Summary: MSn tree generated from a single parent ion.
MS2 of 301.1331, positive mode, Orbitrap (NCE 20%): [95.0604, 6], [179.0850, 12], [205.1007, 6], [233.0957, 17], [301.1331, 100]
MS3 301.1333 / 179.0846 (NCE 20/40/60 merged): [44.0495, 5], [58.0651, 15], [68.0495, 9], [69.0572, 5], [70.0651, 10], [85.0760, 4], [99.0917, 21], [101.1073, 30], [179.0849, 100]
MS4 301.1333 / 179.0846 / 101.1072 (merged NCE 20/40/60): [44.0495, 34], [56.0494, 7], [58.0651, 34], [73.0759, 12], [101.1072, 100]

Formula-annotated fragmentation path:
C12H21N4O3S+, minus C6H6N2O gives C6H15N2O2S+, minus CH2O2S gives C5H13N2+
1. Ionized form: [M+H]+
2. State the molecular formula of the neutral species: C12H20N4O3S
3. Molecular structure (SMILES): CC(C(=O)N1CCCN(S(C)(=O)=O)CC1)n1cccn1
